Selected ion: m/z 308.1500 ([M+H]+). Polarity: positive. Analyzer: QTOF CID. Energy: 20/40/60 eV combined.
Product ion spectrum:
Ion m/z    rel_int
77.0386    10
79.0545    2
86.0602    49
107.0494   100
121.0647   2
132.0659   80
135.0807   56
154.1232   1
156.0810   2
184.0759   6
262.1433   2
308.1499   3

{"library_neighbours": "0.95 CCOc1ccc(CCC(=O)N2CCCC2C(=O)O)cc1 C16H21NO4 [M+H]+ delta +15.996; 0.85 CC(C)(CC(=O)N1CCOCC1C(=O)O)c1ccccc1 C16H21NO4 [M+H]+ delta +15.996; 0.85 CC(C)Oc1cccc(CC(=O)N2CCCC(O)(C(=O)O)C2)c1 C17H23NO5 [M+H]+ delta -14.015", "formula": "C16H21NO5", "smiles": "CCOc1ccc(CCC(=O)N2CCOCC2C(=O)O)cc1"}
